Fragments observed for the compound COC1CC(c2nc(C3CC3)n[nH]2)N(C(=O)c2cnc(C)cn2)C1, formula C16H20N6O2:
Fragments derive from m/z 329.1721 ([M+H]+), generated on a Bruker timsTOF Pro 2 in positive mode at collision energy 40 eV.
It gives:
m/z | relative abundance | Ion
----- | ----- | -----
176.0822 | 1.00 | C9H10N3O+
93.0449 | 0.84 | C5H5N2+
160.0872 | 0.65 | C9H10N3+
121.0396 | 0.32 | C6H5N2O+
194.0932 | 0.11 | C9H12N3O2+
133.0758 | 0.06 | C8H9N2+
162.0664 | 0.06 | C8H8N3O+
78.0336 | 0.06 | C5H4N+
132.0554 | 0.06 | C7H6N3+
107.0609 | 0.05 | C6H7N2+
135.0555 | 0.04 | C7H7N2O+
136.0873 | 0.04 | C7H10N3+
120.0558 | 0.04 | C6H6N3+
66.0342 | 0.04 | C4H4N+
147.0790 | 0.04 | 
121.0764 | 0.03 | C7H9N2+
